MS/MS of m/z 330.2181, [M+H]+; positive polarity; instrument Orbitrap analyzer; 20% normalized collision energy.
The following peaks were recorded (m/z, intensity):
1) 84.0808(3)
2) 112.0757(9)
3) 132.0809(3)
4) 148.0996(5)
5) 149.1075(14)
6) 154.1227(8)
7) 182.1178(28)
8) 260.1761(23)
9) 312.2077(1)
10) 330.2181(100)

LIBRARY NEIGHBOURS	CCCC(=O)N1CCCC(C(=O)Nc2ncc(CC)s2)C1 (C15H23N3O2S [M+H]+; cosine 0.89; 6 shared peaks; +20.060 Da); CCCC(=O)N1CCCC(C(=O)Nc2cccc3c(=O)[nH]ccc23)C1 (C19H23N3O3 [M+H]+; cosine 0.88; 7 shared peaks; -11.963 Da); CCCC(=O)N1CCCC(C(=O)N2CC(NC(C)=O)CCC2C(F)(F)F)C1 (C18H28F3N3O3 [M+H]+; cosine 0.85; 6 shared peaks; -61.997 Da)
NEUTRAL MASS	329.2103
FORMULA	C19H27N3O2
PRECURSOR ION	C19H28N3O2+
FRAGMENTS	260.1761 C15H22N3O+, 182.1178 C10H16NO2+, 154.1227 C9H16NO+, 149.1075 C9H13N2+, 148.0996 C9H12N2+, 112.0757 C6H10NO+, 84.0808 C5H10N+
SMILES	N1(C(=O)C2CCCN(C(=O)CCC)C2)CCCC1c1ccncc1
